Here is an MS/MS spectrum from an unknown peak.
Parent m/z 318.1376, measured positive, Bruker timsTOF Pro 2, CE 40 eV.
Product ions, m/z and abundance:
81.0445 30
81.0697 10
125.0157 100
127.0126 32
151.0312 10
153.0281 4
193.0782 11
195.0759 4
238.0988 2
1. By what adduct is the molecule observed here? [M+H]+
2. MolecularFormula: C17H20ClN3O
3. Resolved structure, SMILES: O=C(NCc1c[nH]cn1)C1(c2cccc(Cl)c2)CCCCC1
